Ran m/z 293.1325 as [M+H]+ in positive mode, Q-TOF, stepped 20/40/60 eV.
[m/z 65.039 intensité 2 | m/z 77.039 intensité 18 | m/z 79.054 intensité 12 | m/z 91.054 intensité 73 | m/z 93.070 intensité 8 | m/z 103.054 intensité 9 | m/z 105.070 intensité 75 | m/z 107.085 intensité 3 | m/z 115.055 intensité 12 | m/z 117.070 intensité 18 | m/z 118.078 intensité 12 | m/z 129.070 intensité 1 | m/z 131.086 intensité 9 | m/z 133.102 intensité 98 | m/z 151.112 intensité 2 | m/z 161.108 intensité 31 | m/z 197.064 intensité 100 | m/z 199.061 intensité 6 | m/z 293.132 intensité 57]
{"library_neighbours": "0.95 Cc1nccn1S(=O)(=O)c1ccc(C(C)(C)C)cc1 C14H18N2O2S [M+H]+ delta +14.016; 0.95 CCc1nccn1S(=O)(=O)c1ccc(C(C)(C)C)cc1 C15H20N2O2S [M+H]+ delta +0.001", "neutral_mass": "292.1245", "candidate_formulas": "C15H20N2O2S (+2.3 ppm), C13H25O3PS (-3.4 ppm), C7H19ClF2N6O2 (+9.0 ppm); 29 CHNOPSFCl formulas within 10 ppm", "formula": "C15H20N2O2S", "smiles": "Cc1cc(C)n(S(=O)(=O)c2ccc(C(C)(C)C)cc2)n1"}
